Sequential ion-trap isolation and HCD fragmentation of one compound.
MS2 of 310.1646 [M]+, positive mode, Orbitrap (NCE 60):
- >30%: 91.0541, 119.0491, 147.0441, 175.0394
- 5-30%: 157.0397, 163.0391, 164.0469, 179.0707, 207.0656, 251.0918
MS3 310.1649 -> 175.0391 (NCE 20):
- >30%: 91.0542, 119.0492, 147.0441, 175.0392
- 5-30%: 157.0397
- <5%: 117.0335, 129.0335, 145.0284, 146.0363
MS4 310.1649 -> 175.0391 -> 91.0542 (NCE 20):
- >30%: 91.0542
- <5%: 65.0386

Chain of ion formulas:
C16H24NO5+ -(C6H17NO2)-> C10H7O3+ -(C3O3)-> C7H7+
1. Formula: C16H24NO5+
2. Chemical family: Hydroxycinnamic acids and derivatives
3. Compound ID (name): sinapine iodide
4. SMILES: COc1cc(C=CC(=O)OCC[N+](C)(C)C)cc(OC)c1O
5. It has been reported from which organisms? Arabidopsis thaliana, Brassica napus, Isatis quadrialata and others
